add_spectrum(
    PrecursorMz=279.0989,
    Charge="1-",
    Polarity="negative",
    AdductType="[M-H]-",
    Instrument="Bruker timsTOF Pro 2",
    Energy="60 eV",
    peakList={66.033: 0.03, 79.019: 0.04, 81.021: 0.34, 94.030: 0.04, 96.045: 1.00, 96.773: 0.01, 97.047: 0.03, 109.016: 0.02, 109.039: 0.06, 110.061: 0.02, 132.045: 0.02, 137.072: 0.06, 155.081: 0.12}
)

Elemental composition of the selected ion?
C13H15N2O5-
Peak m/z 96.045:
C5H6NO-
Formula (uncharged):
C13H16N2O5
Rings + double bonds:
7
Detected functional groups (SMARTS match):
carboxylic acid; amide; lactam; furan
Assigned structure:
CN1CCC(C(=O)NCc2ccc(C(=O)O)o2)CC1=O
State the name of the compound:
5-{[(1-methyl-2-oxopiperidin-4-yl)formamido]methyl}furan-2-carboxylic acid
